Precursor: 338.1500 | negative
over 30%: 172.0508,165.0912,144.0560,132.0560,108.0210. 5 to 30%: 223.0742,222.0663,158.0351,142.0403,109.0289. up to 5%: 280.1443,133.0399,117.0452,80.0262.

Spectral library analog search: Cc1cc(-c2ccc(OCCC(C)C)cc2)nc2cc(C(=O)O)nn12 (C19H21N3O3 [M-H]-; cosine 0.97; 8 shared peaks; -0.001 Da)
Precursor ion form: [M-H]-
Neutral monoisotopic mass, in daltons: 339.1583
MolecularFormula: C19H21N3O3
Give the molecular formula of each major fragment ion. 172.0508 C9H6N3O-, 165.0912 C10H13O2-, 132.0560 C7H6N3-
Substructure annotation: amide; benzene ring; imidazole
Candidate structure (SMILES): CCCCOc1cccc(OCC(=O)Nc2nc3ccccc3[nH]2)c1
Instrument: Orbitrap ID-X
CE: NCE 60
